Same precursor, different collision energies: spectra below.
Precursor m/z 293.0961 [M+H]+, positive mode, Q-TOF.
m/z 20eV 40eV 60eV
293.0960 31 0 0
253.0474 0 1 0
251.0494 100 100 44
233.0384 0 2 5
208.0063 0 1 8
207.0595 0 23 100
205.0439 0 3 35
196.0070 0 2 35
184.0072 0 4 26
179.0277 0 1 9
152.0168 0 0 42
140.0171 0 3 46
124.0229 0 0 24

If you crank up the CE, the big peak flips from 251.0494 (C11H11N2O3S+) to 207.0595 (C10H11N2OS+).
1. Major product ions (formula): 251.0494 C11H11N2O3S+, 207.0595 C10H11N2OS+, 205.0439 C10H9N2OS+
2. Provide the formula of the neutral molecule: C14H16N2O3S
3. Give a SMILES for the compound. Cc1c(C(=O)OC(C)C)sc2nc3n(c(=O)c12)CCC3
